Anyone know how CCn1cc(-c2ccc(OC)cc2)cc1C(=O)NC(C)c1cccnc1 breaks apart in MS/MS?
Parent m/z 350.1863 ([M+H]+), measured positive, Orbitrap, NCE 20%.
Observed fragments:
≤ 5 %: m/z 106.0649 [C7H8N+],201.1147 [C13H15NO+]
5–30 %: m/z 149.0707 [C8H9N2O+],228.1020 [C14H14NO2+]
> 30 %: m/z 202.1224 [C13H16NO+],350.1856 [C21H24N3O2+]
